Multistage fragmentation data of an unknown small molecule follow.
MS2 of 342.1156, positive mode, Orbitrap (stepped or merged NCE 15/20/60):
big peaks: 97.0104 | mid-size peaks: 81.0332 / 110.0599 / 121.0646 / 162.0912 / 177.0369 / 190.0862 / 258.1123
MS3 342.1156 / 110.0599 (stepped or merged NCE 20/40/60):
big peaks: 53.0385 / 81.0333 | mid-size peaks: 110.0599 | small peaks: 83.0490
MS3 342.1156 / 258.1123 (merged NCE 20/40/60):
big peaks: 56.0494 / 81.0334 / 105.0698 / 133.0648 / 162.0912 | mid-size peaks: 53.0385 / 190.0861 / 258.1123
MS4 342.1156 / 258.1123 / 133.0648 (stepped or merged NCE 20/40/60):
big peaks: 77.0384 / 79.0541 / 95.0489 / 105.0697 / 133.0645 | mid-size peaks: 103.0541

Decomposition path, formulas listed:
C19H20NO3S+, minus C13H12O2S gives C6H8NO+
C19H20NO3S+, minus C4H4S gives C15H16NO3+, minus C6H7NO2 gives C9H9O+
ADDUCT	[M+H]+
FORMULA	C19H19NO3S
SMILES	CC(Oc1ccccc1)C(=O)N(Cc1ccoc1)Cc1cccs1
